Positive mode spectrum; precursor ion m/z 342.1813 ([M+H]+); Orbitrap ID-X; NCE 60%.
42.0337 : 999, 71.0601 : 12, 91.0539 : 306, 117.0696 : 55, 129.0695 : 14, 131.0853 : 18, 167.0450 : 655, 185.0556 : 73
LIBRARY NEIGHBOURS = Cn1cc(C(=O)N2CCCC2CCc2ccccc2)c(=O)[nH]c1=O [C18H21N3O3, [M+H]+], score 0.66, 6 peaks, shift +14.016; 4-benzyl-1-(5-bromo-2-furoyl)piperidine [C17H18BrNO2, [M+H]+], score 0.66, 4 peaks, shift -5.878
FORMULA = C19H23N3O3
FRAGMENTS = 167.0450 C7H7N2O3+, 117.0696 C9H9+, 91.0539 C7H7+, 42.0337 C2H4N+
DIAGNOSTIC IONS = 91.0539 = benzyl/tropylium
SMILES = COc1ncnc(OC)c1C(=O)N1CCC(Cc2ccccc2)CC1
